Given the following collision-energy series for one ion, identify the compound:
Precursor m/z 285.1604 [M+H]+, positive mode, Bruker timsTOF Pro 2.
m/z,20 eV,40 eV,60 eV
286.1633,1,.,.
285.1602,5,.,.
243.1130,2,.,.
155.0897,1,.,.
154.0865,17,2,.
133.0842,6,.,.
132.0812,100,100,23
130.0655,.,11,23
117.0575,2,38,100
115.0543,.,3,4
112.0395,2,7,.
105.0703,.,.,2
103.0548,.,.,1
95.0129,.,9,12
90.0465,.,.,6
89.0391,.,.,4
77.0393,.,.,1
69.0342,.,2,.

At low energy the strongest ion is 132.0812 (C9H10N+), but at high energy 117.0575 (C8H7N+) outgrows it.
1. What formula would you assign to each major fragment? 154.0865 C8H12NO2+; 132.0812 C9H10N+; 130.0655 C9H8N+; 117.0575 C8H7N+; 95.0129 C5H3O2+
2. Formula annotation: C17H20N2O2
3. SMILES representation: CC(C)N(C(=O)c1ccoc1)C1CCCc2cccnc21
